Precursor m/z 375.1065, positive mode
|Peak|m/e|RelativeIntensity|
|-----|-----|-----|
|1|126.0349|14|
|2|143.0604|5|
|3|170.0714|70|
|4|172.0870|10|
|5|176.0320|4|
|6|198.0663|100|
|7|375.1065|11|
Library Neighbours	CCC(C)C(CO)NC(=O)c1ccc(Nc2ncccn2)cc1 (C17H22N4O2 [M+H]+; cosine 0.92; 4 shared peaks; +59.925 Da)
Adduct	[M+H]+
Candidate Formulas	C18H13F3N4O2 (+0.4 ppm), C15H17ClF6N2 (+2.1 ppm), C10H17F3N6O4S (+2.2 ppm), C15H20ClFN4O2S (+3.4 ppm), C10H20F2N6O3S2 (-3.8 ppm); 73 CHNOPSFCl formulas within 5 ppm
Formula	C18H13F3N4O2
Precursor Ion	C18H14F3N4O2+
Fragments	198.0663 C11H8N3O+; 176.0320 C7H5F3NO+; 172.0870 C10H10N3+; 170.0714 C10H8N3+; 126.0349 C6H5FNO+
Smiles	c1ccnc(Nc2cccc(C(=O)Nc3ccc(OC(F)F)cc3F)c2)n1
Instrument	Orbitrap ID-X
Collision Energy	NCE 20/30/60 merged
